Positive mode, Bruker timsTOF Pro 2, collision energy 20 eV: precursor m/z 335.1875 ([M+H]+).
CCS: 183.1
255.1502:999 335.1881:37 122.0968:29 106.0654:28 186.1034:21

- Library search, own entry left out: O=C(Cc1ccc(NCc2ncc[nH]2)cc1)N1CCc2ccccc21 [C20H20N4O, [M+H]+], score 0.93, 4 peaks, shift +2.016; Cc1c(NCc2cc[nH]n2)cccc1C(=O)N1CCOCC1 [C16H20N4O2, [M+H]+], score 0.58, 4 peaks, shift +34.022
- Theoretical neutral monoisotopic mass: 334.1794
- Composition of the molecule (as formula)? C20H22N4O
- Assigned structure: CCN(C(=O)Cc1ccc(NCc2ncc[nH]2)cc1)c1ccccc1
